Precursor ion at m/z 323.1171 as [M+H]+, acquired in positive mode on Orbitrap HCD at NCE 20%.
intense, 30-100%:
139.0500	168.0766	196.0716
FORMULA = C14H18N4O3S
PRECURSOR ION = C14H19N4O3S+
GROUPS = amide; methoxy; thiophene; pyrazole
SMILES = COc1nn(C)cc1C(=O)NCC(=O)NCCc1cccs1
